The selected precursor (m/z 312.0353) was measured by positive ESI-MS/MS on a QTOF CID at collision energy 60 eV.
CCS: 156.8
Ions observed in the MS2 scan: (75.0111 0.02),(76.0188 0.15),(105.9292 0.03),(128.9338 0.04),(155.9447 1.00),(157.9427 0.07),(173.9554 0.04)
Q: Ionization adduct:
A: [M+H]+
Q: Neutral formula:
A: C12H14BrN3O2
Q: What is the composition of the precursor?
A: C12H15BrN3O2+
Q: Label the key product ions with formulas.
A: 155.9447 C5H3BrN+, 76.0188 C5H2N+
Q: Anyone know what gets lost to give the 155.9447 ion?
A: C7H12N2O2
Q: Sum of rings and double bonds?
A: 7
Q: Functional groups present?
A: amide, pyridine, pyrrolidine, aryl bromide
Q: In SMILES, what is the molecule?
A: CC1CN(C(=O)c2ncccc2Br)CC1C(N)=O
